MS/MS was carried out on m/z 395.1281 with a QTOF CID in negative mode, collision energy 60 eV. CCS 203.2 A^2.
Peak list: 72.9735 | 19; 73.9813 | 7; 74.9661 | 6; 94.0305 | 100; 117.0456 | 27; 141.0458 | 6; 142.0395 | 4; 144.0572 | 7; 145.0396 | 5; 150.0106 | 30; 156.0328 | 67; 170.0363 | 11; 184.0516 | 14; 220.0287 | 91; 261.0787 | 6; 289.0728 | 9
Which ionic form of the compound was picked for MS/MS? [M-H]-. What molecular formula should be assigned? C21H21ClN4O2. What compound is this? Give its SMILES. O=c1c(Cl)c(NCc2cccnc2OC2CCCC2)cnn1-c1ccccc1.
